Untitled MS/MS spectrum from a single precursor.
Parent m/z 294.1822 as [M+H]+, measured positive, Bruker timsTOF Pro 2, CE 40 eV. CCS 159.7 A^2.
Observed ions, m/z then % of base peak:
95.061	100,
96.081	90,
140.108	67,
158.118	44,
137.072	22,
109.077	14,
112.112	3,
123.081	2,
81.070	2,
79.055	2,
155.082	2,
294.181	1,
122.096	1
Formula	C15H23N3O3
Smiles	C(CC(=O)O)C1CCCN(C(=O)CCc2ccnn2C)C1
